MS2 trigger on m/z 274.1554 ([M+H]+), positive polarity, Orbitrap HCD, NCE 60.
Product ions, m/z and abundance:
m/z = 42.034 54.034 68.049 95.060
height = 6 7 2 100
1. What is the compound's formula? C15H19N3O2
2. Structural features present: carboxylic acid; tertiary amine; benzene ring; pyrazole
3. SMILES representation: Cc1ccccc1C(C(=O)O)N(C)Cc1cnn(C)c1
